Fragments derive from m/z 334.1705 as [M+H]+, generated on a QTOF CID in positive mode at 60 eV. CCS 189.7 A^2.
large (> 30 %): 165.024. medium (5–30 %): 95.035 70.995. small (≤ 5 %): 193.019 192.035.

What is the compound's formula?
C16H23N5OS
Which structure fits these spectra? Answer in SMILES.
CCC1CCC(CNC(=O)Cc2csc(-c3nnc[nH]3)n2)CC1
